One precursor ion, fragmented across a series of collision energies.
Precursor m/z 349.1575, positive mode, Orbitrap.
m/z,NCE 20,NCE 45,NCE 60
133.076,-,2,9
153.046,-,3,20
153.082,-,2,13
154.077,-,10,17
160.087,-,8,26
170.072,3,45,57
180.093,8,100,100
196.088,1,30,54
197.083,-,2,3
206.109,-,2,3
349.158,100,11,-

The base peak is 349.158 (C16H19F2N6O+) when the collision energy is low and 180.093 (C9H11FN3+) when it is high.
Adduct: [M+H]+
Fragments: 196.088 C9H11FN3O+, 180.093 C9H11FN3+, 170.072 C7H9FN3O+, 160.087 C9H10N3+, 154.077 C7H9FN3+, 153.046 C7H6FN2O+
Formula: C16H18F2N6O
Smiles: Cc1nc(N2CCN(c3ncnc(C4CC4)c3F)CC2)[nH]c(=O)c1F
Name: 2-[4-(6-cyclopropyl-5-fluoropyrimidin-4-yl)piperazin-1-yl]-5-fluoro-6-methyl-3,4-dihydropyrimidin-4-one
